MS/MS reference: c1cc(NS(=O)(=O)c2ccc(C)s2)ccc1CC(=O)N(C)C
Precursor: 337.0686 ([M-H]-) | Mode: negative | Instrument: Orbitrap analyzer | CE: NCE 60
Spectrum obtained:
337.068:4 [C15H17N2O3S2-] 265.023:10 [C12H11NO2S2-] 176.095:3 [C10H12N2O-] 160.973:100 [C5H5O2S2-] 111.014:6 [C5H5NS-] 97.011:83 [C5H5S-] 96.003:4 [C5H4S-]
